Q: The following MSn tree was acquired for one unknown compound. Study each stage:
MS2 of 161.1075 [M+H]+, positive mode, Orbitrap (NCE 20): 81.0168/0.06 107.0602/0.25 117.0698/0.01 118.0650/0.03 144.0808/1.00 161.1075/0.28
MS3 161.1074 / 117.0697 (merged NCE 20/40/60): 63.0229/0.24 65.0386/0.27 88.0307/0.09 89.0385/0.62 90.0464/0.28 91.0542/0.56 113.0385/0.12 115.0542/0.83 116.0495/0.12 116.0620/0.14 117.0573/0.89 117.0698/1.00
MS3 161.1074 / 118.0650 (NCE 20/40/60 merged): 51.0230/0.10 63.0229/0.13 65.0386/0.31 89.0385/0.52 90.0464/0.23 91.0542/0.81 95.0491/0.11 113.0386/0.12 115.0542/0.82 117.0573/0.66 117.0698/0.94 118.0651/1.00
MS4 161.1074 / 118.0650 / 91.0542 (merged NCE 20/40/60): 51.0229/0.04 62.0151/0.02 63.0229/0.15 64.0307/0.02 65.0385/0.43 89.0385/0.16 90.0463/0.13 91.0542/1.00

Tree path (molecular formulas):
C10H13N2+, minus CH4N2 gives C9H9+
C10H13N2+, minus C2H5N gives C8H8N+, minus CHN gives C7H7+
{"formula": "C10H12N2", "class": "Amines", "np_class": "Alkaloids / Nicotinic acid alkaloids", "smiles": "c1ccc(C2CC=CCN2)cn1", "name": "Anatabine", "reported_from": "Nicotiana tabacum, Nicotiana alata, Nicotiana wigandioides, Nicotiana velutina, among others"}
